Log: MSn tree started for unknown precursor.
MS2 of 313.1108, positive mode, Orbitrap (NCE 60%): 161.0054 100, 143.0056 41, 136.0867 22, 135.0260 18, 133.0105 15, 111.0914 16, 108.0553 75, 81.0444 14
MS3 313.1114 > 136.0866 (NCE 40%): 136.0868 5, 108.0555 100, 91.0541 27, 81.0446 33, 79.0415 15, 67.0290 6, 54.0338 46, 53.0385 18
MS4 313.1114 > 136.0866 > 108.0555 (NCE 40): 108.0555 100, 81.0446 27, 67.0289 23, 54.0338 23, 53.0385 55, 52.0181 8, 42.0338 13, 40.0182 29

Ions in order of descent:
C16H17N4OS+ -(C9H7NOS)-> C7H10N3+ -(C2H4)-> C5H6N3+
1. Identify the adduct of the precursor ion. [M+H]+
2. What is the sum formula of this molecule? C16H16N4OS
3. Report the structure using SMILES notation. s1cc(C(=O)NN=Cc2cnn(CC)c2C)c2ccccc12
